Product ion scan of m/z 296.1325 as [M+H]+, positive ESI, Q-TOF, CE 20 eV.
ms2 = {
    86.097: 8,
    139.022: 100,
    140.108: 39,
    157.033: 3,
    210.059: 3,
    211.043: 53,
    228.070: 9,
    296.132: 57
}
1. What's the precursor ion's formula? C15H22NO3S+
2. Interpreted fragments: 228.070 C10H14NO3S+, 211.043 C10H11O3S+, 140.108 C8H14NO+, 139.022 C7H7OS+, 86.097 C5H12N+
3. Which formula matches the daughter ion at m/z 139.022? C7H7OS+
4. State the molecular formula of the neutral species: C15H21NO3S
5. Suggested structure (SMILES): Cc1cccc(S(=O)(=O)CCC(=O)NC2CCCC2)c1
